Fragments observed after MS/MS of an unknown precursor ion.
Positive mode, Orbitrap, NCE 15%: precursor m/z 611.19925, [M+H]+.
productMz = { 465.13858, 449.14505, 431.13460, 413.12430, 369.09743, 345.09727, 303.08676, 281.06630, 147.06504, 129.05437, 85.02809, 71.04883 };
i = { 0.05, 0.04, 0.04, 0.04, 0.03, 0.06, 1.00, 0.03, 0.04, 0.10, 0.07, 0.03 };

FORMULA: C28H34O15
NAME: Neohesperidin
SMILES: COc1ccc(C2CC(=O)c3c(O)cc(OC4OC(CO)C(O)C(O)C4OC4OC(C)C(O)C(O)C4O)cc3O2)cc1O
MAIN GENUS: Citrus
